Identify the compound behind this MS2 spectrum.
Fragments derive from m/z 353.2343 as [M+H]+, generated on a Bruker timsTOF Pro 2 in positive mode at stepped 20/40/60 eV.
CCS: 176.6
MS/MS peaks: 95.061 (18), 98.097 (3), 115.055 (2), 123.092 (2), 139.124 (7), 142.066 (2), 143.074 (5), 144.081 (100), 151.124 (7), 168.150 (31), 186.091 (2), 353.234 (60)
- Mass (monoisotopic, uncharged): 352.2263
- What's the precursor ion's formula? C21H29N4O+
- From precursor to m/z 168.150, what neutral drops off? C12H11NO
- Assigned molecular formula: C21H28N4O
- What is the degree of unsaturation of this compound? 10
- Identify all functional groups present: amide; benzene ring; indole; pyrazole
- Compound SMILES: Cc1cccc2c(CCC(=O)NCC(c3ccnn3C)C(C)C)c[nH]c12
